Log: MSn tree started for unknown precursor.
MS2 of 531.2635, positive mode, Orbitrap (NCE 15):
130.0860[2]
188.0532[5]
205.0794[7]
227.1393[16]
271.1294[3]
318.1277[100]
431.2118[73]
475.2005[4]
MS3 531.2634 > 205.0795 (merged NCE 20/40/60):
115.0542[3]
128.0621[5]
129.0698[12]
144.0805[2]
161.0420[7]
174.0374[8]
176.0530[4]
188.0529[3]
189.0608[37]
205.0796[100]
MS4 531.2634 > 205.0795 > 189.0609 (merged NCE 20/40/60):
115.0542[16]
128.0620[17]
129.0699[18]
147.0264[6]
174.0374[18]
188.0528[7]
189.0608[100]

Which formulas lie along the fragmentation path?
C27H39N4O5S+ -(C16H26N2O5)-> C11H13N2S+ -(H2N)-> C11H11NS+
What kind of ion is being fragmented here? [M+H]+. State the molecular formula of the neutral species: C27H38N4O5S. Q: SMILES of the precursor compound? Cc1ncsc1-c1ccc(CNC(=O)C2CC(O)CN2C(=O)C(NC(=O)OC(C)(C)C)C(C)(C)C)cc1. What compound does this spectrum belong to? (S,R,S)-AHPC-Boc.
